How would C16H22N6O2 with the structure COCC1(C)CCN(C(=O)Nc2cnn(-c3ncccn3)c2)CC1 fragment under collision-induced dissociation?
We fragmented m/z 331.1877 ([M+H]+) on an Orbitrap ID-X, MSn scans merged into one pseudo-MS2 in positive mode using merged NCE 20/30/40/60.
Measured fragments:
188.057	999	C8H6N5O+
97.040	534	C4H5N2O+
144.138	197	C8H18NO+
106.040	166
331.187	144	C16H23N6O2+
133.051	118	C6H5N4+
112.112	116	C7H14N+
161.046	98
132.056	93
170.118	76	C9H16NO2+
55.054	57	C4H7+
118.053	48
105.045	39
117.045	27
70.065	24	C4H8N+
96.056	23
79.029	20	C4H3N2+
